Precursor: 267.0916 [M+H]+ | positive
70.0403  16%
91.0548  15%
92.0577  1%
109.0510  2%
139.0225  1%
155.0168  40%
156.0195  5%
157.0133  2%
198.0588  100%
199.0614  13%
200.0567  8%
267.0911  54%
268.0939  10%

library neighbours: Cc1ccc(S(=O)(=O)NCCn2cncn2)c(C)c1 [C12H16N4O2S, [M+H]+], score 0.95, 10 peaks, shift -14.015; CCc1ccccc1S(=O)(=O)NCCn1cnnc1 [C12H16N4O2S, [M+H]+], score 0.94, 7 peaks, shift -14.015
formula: C11H14N4O2S
fragments: 198.0588 C9H12NO2S+; 155.0168 C7H7O2S+; 91.0548 C7H7+; 70.0403 C2H4N3+
groups: sulfonamide, benzene ring
smiles: Cc1ccc(S(=O)(=O)NCCn2cncn2)cc1
instrument: Bruker timsTOF Pro 2
collision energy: 20 eV
ccs: 159.2
